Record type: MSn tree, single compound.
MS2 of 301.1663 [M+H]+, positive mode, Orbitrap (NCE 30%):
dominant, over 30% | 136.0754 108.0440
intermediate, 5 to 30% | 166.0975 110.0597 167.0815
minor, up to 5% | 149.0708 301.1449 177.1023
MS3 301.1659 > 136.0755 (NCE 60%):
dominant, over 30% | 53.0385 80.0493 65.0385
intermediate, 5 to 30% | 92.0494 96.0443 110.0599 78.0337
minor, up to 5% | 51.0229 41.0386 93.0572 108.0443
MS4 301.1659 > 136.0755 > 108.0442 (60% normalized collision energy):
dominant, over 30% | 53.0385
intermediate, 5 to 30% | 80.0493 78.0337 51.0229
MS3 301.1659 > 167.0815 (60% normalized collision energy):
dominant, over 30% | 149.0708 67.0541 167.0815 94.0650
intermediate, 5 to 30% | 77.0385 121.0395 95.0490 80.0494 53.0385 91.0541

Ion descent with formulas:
C16H21N4O2+ -(C8H11N3O)-> C8H10NO+ -(C2H4)-> C6H6NO+
C16H21N4O2+ -(C8H10N2)-> C8H11N2O2+
{"formula": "C16H20N4O2", "smiles": "O(CC)c1ncccc1CNC(=O)c1n[nH]c2c1CCCC2", "name": "N-[(2-ETHOXYPYRIDIN-3-YL)METHYL]-4,5,6,7-TETRAHYDRO-1H-INDAZOLE-3-CARBOXAMIDE"}
